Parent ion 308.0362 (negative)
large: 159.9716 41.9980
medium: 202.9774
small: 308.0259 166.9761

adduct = [M-H]-
formula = C14H13Cl2N3O
smiles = O=C(NCCc1ccncc1)Nc1ccc(Cl)c(Cl)c1
instrument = Orbitrap ID-X
collision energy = NCE 20
